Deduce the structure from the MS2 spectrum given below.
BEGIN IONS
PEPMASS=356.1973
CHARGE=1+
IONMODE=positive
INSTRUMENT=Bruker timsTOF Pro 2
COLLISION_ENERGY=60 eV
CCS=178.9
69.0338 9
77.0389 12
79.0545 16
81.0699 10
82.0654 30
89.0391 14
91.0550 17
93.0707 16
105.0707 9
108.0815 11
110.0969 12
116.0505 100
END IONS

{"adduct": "[M+H]+", "formula": "C20H25N3O3", "smiles": "C1COC(CC2CCN(C(=O)Cc3cccc(C#N)c3)CC2)C1C(N)=O"}
